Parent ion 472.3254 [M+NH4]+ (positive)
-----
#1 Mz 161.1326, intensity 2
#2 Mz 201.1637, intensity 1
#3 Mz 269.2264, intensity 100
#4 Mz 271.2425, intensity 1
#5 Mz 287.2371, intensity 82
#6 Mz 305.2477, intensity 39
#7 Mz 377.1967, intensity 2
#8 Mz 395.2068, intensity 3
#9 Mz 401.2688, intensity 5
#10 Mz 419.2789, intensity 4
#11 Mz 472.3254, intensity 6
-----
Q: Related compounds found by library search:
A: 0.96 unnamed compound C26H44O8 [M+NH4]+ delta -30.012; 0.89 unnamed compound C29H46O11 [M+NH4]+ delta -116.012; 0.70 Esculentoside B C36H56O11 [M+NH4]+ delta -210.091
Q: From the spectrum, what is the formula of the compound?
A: C25H42O7
Q: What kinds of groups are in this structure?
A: alcohol, glycoside
Q: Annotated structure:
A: C=C1C(OC2OCC(O)C(O)C2O)CC2C(C)(C)C(O)CCC2(C)C1CCC(C)=CCO
Q: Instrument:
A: Orbitrap ID-X
Q: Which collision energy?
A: 15% (normalized)
